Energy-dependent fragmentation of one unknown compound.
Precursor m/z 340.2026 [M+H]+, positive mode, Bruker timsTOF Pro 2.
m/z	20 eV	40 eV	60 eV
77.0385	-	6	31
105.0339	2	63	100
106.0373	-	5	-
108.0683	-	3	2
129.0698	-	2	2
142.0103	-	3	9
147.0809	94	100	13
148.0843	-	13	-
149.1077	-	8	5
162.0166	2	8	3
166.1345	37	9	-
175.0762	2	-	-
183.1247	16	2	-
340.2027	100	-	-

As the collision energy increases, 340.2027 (C20H26N3O2+) gives way to 105.0339 (C7H5O+) as the dominant ion.
For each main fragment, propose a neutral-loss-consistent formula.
183.1247 C10H17NO2+; 166.1345 C9H16N3+; 147.0809 C10H11O+; 105.0339 C7H5O+; 77.0385 C6H5+
Proposed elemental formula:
C20H25N3O2
Structural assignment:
O=C(N1CCC(Cc2ncc[nH]2)CC1)C1(c2ccccc2)CCCO1
